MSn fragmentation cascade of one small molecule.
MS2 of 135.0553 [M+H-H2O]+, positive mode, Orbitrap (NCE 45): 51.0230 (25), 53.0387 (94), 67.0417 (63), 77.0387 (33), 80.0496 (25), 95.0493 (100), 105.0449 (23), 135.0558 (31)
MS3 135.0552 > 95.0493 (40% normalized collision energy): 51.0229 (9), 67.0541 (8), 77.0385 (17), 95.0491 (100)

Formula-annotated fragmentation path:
C7H7N2O+ -(CN2)-> C6H7O+
What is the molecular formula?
C7H8N2O2
Output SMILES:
O=C(O)c1n[nH]c2c1CCC2
